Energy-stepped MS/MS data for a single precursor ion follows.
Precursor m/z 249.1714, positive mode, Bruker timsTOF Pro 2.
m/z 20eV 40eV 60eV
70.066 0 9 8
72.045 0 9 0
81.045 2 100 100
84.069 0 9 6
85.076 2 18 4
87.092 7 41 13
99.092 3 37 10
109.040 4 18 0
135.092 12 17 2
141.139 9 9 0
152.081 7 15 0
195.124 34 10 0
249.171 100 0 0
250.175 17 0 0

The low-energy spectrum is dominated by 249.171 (C13H21N4O+), the high-energy spectrum by 81.045 (C4H5N2+).
1. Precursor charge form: [M+H]+
2. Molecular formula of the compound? C13H20N4O
3. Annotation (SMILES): O=C(Cn1cccn1)N1CCN(CC2CC2)CC1
4. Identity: 1-[4-(cyclopropylmethyl)piperazin-1-yl]-2-(1H-pyrazol-1-yl)ethan-1-one
